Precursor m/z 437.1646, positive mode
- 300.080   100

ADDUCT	[M+H]+
CANDIDATE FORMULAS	C23H24N4O3S (+0.9 ppm), C14H28Cl2F2N6O3 (+1.2 ppm), C12H24ClF3N8O4 (+2.8 ppm), C16H21FN10O2S (+4.5 ppm); 113 CHNOPSFCl formulas within 5 ppm
FORMULA	C23H24N4O3S
FRAGMENTS	300.080 C15H14N3O2S+
SMILES	COc1ccccc1CNC(=O)CSc1nc(=O)n(Cc2ccccn2)c2c1CCC2
INSTRUMENT	Orbitrap ID-X
COLLISION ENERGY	NCE 20%
